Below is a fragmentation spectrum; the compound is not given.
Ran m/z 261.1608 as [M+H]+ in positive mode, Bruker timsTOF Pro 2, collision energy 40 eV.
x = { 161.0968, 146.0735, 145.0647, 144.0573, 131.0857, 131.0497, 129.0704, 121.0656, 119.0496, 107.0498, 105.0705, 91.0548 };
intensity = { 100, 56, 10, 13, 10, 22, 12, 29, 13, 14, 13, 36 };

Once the [M+H]+ adduct is accounted for, M = 261.1608 - 1.0073 = 260.1535 Da.
Accurate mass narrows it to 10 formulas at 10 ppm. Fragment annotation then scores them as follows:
C15H20N2O2 +4.0 ppm, 100%
C10H21ClN6 +7.3 ppm, 75%
C10H18F2N6 -9.9 ppm, 18%
C8H17FN8O +9.9 ppm, 96%
Consensus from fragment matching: C15H20N2O2 (+4.0 ppm error, RDBE 7).
Explained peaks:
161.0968 C11H13O+, loss of C4H8N2O
146.0735 C10H10O+, loss of C5H11N2O
131.0497 C9H7O+, loss of C6H14N2O
121.0656 C8H9O+, loss of C7H12N2O
119.0496 C8H7O+, loss of C7H14N2O
107.0498 C7H7O+, loss of C8H14N2O
91.0548 C7H7+, loss of C8H14N2O2; benzyl/tropylium
Portions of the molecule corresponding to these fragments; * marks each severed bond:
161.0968 *C1CCc2c(cccc2OC)C1
146.0735 *Oc1cccc2c1CCC(*)C2
107.0498 *c1cccc(OC)c1*
Spectrum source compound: COc1cccc2c1CCC(NC1(C(N)=O)CC1)C2, C15H20N2O2.
